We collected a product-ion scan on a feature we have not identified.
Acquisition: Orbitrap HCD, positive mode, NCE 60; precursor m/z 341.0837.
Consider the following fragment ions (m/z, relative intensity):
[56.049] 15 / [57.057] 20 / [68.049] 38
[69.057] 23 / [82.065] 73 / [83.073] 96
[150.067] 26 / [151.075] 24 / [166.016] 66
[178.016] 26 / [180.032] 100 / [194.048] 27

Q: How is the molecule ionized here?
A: [M+H]+
Q: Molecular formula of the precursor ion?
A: C14H18ClN4O2S+
Q: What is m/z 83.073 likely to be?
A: C5H9N+
Q: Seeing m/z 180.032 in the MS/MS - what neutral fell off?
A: C6H11NO2S
Q: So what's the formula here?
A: C14H17ClN4O2S
Q: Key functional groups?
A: aniline nitrogen, nitrile, sulfonamide, pyridine, aryl chloride
Q: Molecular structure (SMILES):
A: C1CN(c2ncc(C#N)cc2Cl)CCCN1S(=O)(=O)C1CC1
